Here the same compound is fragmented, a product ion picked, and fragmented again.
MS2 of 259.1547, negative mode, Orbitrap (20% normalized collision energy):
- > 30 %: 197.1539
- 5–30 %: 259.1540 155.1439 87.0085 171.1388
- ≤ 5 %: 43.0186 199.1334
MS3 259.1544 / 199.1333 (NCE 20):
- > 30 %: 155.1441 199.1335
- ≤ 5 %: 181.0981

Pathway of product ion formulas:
C13H23O5-, minus C2H4O2 gives C11H19O3-
{"adduct": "[M-H]-", "formula": "C13H24O5", "smiles": "CCCCCCCCC(C(=O)O)C(O)CC(=O)O"}
